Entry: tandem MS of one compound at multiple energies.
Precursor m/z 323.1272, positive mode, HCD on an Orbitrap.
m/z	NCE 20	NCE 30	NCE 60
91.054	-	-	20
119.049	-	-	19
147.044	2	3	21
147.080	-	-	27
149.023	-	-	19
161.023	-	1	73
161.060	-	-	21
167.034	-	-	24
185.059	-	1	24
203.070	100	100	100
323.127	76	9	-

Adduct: [M+H]+
Fragments: 203.070 C12H11O3+; 185.059 C12H9O2+; 161.060 C10H9O2+; 161.023 C9H5O3+; 147.080 C10H11O+; 147.044 C9H7O2+; 119.049 C8H7O+; 91.054 C7H7+
Formula: C20H18O4
Np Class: Shikimates and Phenylpropanoids; Flavonoids
Smiles: CC1(C)C=Cc2c(ccc(C(=O)C=Cc3ccc(O)cc3)c2O)O1
Name: Isobavachromene
Main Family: Moraceae
